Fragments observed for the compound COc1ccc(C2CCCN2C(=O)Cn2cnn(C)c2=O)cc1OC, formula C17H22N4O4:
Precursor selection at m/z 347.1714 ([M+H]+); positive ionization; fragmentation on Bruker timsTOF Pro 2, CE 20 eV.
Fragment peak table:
m_z = [70.066, 112.051, 140.046, 160.089, 191.107, 208.134, 209.104, 329.161, 347.172]
h = [7, 15, 100, 2, 47, 4, 13, 3, 20]
annotation = ["C4H8N+", "C4H6N3O+", "C5H6N3O2+", "", "C12H15O2+", "C12H18NO2+", "C9H13N4O2+", "C17H21N4O3+", "C17H23N4O4+"]
